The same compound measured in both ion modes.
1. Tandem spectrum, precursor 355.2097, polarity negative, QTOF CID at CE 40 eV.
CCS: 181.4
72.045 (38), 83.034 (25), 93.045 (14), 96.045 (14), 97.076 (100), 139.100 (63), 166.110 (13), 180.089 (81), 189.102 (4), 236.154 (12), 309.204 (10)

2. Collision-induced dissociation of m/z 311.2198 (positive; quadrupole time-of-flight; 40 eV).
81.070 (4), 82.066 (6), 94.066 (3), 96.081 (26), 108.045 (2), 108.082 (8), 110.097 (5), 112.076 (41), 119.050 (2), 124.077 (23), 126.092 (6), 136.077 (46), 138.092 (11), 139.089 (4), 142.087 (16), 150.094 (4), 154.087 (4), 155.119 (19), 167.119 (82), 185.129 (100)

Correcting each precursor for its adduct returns 310.2115 from 355.2097 as [M+HCOO]-, 310.2125 from 311.2198 as [M+H]+.
{"formula": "C14H26N6O2", "fragments": "from the [M+HCOO]- precursor, 180.089 C7H10N5O-; 139.100 C6H11N4-; 97.076 C5H9N2-; 83.034 C2H3N4-; 72.045 C3H6NO-", "smiles": "CC(C)(C)n1nnnc1CN1CCCC(O)(CC(=O)NC)C1"}
